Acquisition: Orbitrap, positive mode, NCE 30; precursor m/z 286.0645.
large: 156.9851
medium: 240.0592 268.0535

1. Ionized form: [M+H]+
2. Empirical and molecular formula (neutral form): C13H13ClFNO3
3. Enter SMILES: O=C(O)C1CCCN(C(=O)c2c(F)cccc2Cl)C1
